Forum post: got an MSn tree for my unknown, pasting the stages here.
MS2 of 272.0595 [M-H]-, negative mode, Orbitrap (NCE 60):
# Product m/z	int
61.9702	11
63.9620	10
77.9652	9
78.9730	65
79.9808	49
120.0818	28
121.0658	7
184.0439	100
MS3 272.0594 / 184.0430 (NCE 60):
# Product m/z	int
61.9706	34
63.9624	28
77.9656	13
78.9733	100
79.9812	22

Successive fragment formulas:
C11H14NO5S-, minus C3H4O3 gives C8H10NO2S-
- Candidate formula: C11H15NO5S
- Report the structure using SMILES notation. c1(C)ccc(S(=O)(=O)NCC(O)C(=O)O)c(C)c1
